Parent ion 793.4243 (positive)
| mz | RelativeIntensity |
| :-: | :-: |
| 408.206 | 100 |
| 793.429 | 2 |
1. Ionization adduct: [2M+Na]+
2. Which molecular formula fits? C22H28FN3O2
3. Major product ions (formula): 408.206 C22H28FN3NaO2+
4. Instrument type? Bruker timsTOF Pro 2
5. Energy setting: 20/40/60 eV combined
6. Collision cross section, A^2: 281.1
